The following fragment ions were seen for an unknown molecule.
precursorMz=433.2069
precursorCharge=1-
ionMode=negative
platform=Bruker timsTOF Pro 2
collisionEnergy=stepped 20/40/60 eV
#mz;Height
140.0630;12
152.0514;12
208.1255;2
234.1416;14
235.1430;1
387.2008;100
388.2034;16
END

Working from [M+HCOO]-: M = 433.2069 - 44.9982 = 388.2087 Da.
Of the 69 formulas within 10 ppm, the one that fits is C21H26F2N4O (+3.2 ppm, RDBE 10).
Interpreting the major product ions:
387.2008 C21H25F2N4O-, loss of formic acid from the adduct (CH2O2)
234.1416 C13H17FN3-, loss of C9H10FNO3
152.0514 C8H7FNO-, loss of C14H20FN3O2
140.0630 C6H7FN3-, loss of C16H20FNO3
Structural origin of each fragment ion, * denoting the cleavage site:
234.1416 *C(C)C1CCN(c2ncnc(CC)c2F)CC1
152.0514 *NC(=O)c1ccc(F)c(C)c1
140.0630 *N(*)c1ncnc(CC)c1F
The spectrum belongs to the C21H26F2N4O compound CCc1ncnc(N2CCC(C(C)NC(=O)c3ccc(F)c(C)c3)CC2)c1F.
